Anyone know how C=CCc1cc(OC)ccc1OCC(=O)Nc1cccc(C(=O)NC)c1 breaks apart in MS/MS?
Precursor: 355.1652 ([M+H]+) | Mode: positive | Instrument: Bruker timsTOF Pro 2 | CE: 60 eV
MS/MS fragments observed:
Peak: 77.0388, Intensity: 93 (C6H5+); Peak: 79.0546, Intensity: 70 (C6H7+); Peak: 91.0545, Intensity: 79 (C7H7+); Peak: 103.0547, Intensity: 92 (C8H7+); Peak: 105.0702, Intensity: 100 (C8H9+); Peak: 106.0674, Intensity: 32 (C7H8N+); Peak: 107.0495, Intensity: 30 (C7H7O+); Peak: 120.0571, Intensity: 31 (C8H8O+);
Peak: 121.0651, Intensity: 75 (C8H9O+); Peak: 135.0808, Intensity: 36 (C9H11O+); Peak: 149.0600, Intensity: 80 (C9H9O2+)
CCS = 193.7
